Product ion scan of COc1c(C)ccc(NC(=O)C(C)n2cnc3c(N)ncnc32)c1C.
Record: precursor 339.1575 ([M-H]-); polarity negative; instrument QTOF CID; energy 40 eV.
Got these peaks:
mid:
107.036; 162.057
high:
134.048
